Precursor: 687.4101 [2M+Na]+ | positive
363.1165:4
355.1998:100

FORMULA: C19H28N2O3
FRAGMENTS: 355.1998 C19H28N2NaO3+
INSTRUMENT: Bruker timsTOF Pro 2
COLLISION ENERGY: 40 eV
CCS: 267.0
